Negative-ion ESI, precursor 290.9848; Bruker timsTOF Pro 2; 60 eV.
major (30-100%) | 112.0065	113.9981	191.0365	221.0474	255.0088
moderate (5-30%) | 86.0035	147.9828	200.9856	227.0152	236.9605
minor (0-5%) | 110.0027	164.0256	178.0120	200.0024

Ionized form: [M-H]-
Calculate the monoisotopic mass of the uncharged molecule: 291.9919
Any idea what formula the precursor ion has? C12H5Cl2N4O-
Note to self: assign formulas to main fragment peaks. 255.0088 C12H4ClN4O-; 221.0474 C12H5N4O-; 191.0365 C11H3N4-
Molecular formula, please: C12H6Cl2N4O
Annotated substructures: benzene ring; pyrimidine; aryl chloride
In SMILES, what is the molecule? O=c1[nH]c(-c2ccncn2)nc2cc(Cl)c(Cl)cc12
